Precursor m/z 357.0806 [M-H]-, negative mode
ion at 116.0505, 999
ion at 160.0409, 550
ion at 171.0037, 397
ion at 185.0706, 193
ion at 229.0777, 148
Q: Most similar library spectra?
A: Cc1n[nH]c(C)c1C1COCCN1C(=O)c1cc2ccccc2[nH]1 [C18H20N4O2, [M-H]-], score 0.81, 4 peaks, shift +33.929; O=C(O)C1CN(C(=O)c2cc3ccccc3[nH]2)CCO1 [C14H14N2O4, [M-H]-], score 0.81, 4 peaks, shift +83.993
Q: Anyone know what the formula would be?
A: C19H16ClFN2O2
Q: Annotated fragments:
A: 185.0706 C11H9N2O-, 171.0037 C8H5ClFO-, 160.0409 C9H6NO2-, 116.0505 C8H6N-
Q: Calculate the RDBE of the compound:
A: 12
Q: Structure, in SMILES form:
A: N#CCc1cccc(C(=O)N2CCOC(c3ccc(F)c(Cl)c3)C2)c1
Q: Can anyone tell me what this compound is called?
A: 2-{3-[2-(3-chloro-4-fluorophenyl)morpholine-4-carbonyl]phenyl}acetonitrile
Q: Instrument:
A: Bruker timsTOF Pro 2
Q: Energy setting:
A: 40 eV
Q: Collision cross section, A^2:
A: 205.1
